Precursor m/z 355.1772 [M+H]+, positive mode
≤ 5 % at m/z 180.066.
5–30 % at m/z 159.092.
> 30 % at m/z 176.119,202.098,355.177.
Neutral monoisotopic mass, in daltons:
354.1692
From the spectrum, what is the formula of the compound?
C19H22N4O3
Annotate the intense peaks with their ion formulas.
202.098 C11H12N3O+; 180.066 C9H10NO3+; 176.119 C10H14N3+; 159.092 C10H11N2+
From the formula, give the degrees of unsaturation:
11
Annotation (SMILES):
COC(=O)c1c(C)[nH]c(C(=O)NCCCc2nc3ccccc3[nH]2)c1C
Which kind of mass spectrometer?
Bruker timsTOF Pro 2
Collision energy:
20 eV
Collision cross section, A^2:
193.9
